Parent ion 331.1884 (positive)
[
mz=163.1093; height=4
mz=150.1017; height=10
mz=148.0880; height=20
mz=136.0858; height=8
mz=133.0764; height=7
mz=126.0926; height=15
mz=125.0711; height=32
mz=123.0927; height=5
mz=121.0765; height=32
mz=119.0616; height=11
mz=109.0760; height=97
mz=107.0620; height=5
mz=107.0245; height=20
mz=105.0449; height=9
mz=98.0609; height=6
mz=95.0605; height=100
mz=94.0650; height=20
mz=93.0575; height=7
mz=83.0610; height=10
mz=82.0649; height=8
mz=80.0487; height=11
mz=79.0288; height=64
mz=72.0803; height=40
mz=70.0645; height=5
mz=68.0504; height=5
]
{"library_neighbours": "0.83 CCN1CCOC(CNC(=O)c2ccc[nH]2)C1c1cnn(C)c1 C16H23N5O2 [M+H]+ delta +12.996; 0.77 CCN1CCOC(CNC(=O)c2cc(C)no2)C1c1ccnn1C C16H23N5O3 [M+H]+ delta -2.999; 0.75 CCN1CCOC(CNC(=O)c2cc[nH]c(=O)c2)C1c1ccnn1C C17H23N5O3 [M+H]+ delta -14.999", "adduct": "[M+H]+", "neutral_mass": "330.1804", "candidate_formulas": "C15H26F4O3 (-2.1 ppm), C16H22N6O2 (+2.1 ppm), C16H30N2OS2 (+3.5 ppm), C12H28ClFN4O3 (-6.9 ppm), C24H23F (+8.3 ppm); 37 CHNOPSFCl formulas within 10 ppm", "formula": "C16H22N6O2", "fragments": "121.0765 C7H9N2+, 109.0760 C6H9N2+, 95.0605 C5H7N2+, 79.0288 C4H3N2+, 72.0803 C4H10N+", "smiles": "CCN1CCOC(CNC(=O)c2cnccn2)C1c1cnn(C)c1", "instrument": "Bruker timsTOF Pro 2", "collision_energy": "60 eV", "ccs": "179.0"}
